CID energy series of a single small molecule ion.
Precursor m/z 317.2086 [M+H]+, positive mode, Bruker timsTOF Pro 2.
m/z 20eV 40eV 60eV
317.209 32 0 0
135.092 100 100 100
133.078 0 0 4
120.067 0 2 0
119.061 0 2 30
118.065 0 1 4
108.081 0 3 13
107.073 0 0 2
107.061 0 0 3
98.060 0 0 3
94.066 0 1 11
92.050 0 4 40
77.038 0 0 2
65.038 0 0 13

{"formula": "C16H24N6O", "smiles": "CCn1cnnc1C1CN(Cc2cnccc2N(C)C)CCO1", "name": "3-{[2-(4-ethyl-4H-1,2,4-triazol-3-yl)morpholin-4-yl]methyl}-N,N-dimethylpyridin-4-amine"}
